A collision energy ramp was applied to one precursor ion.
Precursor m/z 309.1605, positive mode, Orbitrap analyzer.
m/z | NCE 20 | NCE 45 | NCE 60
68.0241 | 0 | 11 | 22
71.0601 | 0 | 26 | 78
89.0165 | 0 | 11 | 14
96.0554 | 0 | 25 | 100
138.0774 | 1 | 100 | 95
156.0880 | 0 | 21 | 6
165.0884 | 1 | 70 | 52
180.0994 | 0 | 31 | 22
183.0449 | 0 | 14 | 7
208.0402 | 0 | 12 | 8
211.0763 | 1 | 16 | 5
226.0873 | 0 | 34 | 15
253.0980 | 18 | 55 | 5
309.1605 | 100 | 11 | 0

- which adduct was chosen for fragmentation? [M+H]+
- Proposed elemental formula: C12H20N8S
- Structure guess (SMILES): CCC(C)Nc1nc(N(C)C)nc(-n2cnc(SC)n2)n1
- Proposed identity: N4-(BUTAN-2-YL)-N2,N2-DIMETHYL-6-[3-(METHYLSULFANYL)-1H-1,2,4-TRIAZOL-1-YL]-1,3,5-TRIAZINE-2,4-DIAMINE
